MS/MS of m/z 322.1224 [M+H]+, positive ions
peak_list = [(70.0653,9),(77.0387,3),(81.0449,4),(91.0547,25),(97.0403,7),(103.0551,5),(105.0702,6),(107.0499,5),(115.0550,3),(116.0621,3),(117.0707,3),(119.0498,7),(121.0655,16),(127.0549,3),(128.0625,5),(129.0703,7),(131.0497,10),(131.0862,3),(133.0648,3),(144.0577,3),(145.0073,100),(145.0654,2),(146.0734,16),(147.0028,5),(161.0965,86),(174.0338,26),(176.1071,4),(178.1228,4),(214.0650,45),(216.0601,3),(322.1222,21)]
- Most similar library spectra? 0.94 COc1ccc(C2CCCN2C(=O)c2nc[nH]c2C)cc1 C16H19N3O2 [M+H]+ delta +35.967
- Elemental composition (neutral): C15H19N3O3S
- Give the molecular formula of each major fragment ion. 214.0650 C8H12N3O2S+, 161.0965 C11H13O+, 145.0073 C4H5N2O2S+, 121.0655 C8H9O+, 91.0547 C7H7+
- Structure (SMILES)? COc1ccccc1C1CCN(S(=O)(=O)c2cn[nH]c2C)C1
- Which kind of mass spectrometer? Bruker timsTOF Pro 2
- Energy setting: 20/40/60 eV combined
- CCS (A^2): 168.8
